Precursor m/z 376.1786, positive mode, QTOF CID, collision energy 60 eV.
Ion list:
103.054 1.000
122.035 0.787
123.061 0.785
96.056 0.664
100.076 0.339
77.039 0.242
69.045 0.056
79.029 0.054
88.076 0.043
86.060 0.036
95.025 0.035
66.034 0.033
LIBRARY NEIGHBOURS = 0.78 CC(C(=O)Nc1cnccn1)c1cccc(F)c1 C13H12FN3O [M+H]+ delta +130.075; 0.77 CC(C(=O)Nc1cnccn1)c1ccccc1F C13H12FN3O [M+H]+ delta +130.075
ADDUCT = [M+H]+
NEUTRAL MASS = 375.1707
CANDIDATE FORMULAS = C18H22FN5O3 (+1.7 ppm), C18H25N5O2S (-4.2 ppm), C18H31ClNO3P (-4.5 ppm), C13H22F5N5O2 (+5.2 ppm); 70 CHNOPSFCl formulas within 10 ppm
FORMULA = C18H22FN5O3
PRECURSOR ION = C18H23FN5O3+
SMILES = C1COCCN1C(=O)Cn1ccc(NC(=O)NCCc2cccc(F)c2)n1
